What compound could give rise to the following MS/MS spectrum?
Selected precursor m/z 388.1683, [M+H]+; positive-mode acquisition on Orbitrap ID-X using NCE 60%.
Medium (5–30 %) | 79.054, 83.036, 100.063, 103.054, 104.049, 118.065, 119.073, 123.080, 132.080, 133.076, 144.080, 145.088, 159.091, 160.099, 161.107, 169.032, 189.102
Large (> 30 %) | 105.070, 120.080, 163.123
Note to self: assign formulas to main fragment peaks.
163.123 C10H15N2+; 160.099 C10H12N2+; 133.076 C8H9N2+; 132.080 C9H10N+; 120.080 C8H10N+; 119.073 C8H9N+; 105.070 C8H9+; 104.049 C7H6N+
Write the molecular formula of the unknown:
C20H25N3O3S
Substructure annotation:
amide, aniline nitrogen, sulfonamide, benzene ring, piperazine
SMILES:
Cc1ccc(C)c(S(=O)(=O)NCC(=O)N2CCN(c3ccccc3)CC2)c1
